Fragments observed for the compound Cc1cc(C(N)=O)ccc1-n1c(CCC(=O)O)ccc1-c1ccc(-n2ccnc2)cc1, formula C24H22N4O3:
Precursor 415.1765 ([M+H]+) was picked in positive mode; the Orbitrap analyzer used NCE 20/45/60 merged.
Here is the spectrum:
abundant [>30%]: [311.1425	355.1556	370.1553	415.1766]
less abundant [5-30%]: [119.0853	144.0682	168.0809	181.0763	195.0919	244.1131	296.1193	297.1272	310.1347	312.1502	341.1404]
low abundance [<5%]: [118.0649	154.0651	167.0732	343.1326	398.1506]
